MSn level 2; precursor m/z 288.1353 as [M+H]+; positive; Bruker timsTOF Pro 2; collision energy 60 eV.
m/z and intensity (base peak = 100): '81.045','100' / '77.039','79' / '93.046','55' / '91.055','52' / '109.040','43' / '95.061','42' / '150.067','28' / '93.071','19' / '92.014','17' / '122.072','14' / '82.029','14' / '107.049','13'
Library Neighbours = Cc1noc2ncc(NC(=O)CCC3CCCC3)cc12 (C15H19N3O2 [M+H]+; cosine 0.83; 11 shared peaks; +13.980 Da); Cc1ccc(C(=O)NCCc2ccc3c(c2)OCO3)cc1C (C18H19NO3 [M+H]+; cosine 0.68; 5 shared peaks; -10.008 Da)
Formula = C15H17N3O3
Precursor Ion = C15H18N3O3+
Smiles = Cc1noc2ncc(NC(=O)CC3CC4CCC3O4)cc12
